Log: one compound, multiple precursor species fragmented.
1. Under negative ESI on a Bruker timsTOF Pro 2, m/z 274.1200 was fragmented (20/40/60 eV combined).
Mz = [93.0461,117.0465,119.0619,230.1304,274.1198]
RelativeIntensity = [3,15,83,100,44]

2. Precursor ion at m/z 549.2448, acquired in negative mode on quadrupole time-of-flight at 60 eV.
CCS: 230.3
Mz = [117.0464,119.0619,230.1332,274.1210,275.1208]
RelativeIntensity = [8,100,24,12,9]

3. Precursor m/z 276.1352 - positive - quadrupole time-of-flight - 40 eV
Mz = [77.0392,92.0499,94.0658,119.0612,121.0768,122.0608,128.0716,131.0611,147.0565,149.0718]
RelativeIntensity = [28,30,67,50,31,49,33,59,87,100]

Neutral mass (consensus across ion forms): 275.1273 from 274.1200 as [M-H]-, 275.1260 from 549.2448 as [2M-H]-, 275.1279 from 276.1352 as [M+H]+
Formula	C14H17N3O3
Fragments	from the [M+H]+ precursor, 149.0718 C8H9N2O+; 147.0565 C8H7N2O+; 131.0611 C8H7N2+; 119.0612 C7H7N2+; 94.0658 C6H8N+
Smiles	O=C(O)C1CCCN(C(=O)c2cncnc2C2CC2)C1
